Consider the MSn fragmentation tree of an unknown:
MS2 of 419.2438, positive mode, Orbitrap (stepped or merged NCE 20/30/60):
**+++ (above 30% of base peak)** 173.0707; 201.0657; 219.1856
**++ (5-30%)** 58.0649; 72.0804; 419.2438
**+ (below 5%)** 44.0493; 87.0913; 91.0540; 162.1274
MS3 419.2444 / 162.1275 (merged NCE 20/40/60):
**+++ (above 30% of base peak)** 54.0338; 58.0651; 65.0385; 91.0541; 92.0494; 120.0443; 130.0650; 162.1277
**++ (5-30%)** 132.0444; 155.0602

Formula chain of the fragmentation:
C25H31N4O2+, minus C14H15N3O2 gives C11H16N+
1. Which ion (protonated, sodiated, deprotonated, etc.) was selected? [M+H]+
2. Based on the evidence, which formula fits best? C25H30N4O2
3. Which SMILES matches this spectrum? O=C(CCc1nc2ccccc2c(=O)[nH]1)N1CCCN(CCCc2ccccc2)CC1
